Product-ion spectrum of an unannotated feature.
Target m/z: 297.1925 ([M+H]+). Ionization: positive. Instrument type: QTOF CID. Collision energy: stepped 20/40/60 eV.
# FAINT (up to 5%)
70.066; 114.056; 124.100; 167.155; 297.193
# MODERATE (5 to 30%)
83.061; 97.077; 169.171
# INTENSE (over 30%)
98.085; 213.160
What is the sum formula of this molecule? C14H24N4O3. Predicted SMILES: C1CN(C)C(c2nc(C)no2)CN1C(CC(C)C)C(=O)O.
